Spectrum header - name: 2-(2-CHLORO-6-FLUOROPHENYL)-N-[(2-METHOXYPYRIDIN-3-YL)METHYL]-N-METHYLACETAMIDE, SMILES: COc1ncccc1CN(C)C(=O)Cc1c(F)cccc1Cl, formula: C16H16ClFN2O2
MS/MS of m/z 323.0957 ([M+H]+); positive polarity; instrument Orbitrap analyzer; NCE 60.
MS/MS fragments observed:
110.0595[999]; 94.0647[182]; 122.0595[181]; 92.0490[115]; 143.0054[93]; 65.0382[66]; 108.0439[31]; 96.0439[28]; 44.0492[23]; 53.0383[22]
